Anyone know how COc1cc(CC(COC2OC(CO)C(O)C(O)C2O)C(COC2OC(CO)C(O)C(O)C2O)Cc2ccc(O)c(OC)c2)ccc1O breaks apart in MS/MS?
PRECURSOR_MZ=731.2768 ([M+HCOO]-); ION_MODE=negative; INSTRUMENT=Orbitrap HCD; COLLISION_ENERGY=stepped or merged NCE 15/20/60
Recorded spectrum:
mz  Relative (%)  Annotation
59.0134  35  C2H3O2-
71.0134  17  C3H3O2-
85.0290  10  C4H5O2-
101.0238  9  C4H5O3-
122.0369  16  C7H6O2-
165.0551  24
361.1642  35  C20H25O6-
685.2678  100  C32H45O16-
